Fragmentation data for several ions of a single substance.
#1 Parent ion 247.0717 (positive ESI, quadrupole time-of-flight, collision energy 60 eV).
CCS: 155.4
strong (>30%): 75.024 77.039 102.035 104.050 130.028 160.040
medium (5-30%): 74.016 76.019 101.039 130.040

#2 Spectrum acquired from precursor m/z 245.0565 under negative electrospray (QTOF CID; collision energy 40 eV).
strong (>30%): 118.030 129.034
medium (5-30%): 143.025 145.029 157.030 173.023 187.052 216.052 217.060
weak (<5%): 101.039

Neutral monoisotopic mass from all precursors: 246.0644 from 247.0717 as [M+H]+; 246.0638 from 245.0565 as [M-H]-.
{"formula": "C12H10N2O4", "fragments": "from the [M+H]+ precursor, 77.039 C6H5+, 75.024 C6H3+, 74.016 C6H2+", "smiles": "COC(=O)c1cc(-c2ccc3c(c2)OCO3)[nH]n1"}
